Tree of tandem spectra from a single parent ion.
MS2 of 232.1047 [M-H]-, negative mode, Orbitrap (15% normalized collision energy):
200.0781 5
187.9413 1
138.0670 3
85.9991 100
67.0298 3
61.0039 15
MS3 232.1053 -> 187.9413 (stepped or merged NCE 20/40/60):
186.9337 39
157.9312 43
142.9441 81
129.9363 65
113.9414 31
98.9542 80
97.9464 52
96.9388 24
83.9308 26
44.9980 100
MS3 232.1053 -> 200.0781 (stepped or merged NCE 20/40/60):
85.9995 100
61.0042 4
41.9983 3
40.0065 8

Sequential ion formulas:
C7H14N5O4- -(CH4O)-> C6H10N5O3-
- Candidate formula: C7H15N5O4
- Into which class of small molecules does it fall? Carboxylic acids and derivatives / Amino acids, peptides, and analogues
- Best-matching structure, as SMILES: C(=O)(OC)C(N)CCCN=C(N)N[N+](=O)[O-]
